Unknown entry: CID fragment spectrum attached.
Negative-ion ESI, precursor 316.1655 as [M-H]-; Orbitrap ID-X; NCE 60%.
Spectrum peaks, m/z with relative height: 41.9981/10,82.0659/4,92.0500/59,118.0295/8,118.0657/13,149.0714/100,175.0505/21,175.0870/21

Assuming [M-H]-, what neutral mass results? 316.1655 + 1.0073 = 317.1728 Da.
Mass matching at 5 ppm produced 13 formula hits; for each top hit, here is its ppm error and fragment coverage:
C11H24N7O2P -0.4 ppm, 91%
C17H23N3O3 -3.7 ppm, 100%
C13H19N9O +4.8 ppm, 91%
In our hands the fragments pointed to C17H23N3O3: -3.7 ppm, RDBE 8.
Working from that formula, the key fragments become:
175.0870 C10H11N2O-, loss of C7H11NO2
175.0505 C9H7N2O2-, loss of C8H15NO
149.0714 C8H9N2O-, loss of C9H13NO2
118.0657 C8H8N-, loss of C9H14N2O3
118.0295 C7H4NO-, loss of C10H18N2O2
92.0500 C6H6N-, loss of C11H16N2O3
82.0659 C5H8N-, loss of C12H14N2O3
41.9981 CNO-, loss of C16H22N2O2; cyanate
Verdict: CNC(=O)c1cccc(NC(=O)C2(N3CCOCC3)CCC2)c1 (formula C17H23N3O3).
